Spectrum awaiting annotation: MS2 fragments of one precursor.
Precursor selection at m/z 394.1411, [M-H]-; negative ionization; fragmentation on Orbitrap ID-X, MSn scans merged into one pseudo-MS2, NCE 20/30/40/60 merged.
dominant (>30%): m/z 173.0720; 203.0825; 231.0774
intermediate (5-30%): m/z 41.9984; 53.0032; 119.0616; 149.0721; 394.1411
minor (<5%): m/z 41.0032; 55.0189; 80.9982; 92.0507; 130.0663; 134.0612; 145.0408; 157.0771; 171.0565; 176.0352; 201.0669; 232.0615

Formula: C21H21N3O5
Smiles: O1CCc2ncc(NC(=O)C3CC(=O)N(c4ccc5c(c4)OCCO5)C3)cc2C1
